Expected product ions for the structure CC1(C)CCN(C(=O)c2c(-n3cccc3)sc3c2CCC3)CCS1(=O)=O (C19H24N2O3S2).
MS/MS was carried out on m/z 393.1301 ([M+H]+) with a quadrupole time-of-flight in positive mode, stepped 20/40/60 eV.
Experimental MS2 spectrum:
154.066 | 6 / 155.074 | 9 / 173.030 | 3 / 178.090 | 6 (C7H16NO2S+) / 188.054 | 25 (C11H10NS+) / 216.049 | 100 (C12H10NOS+) / 393.132 | 6 (C19H25N2O3S2+)
CCS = 183.8
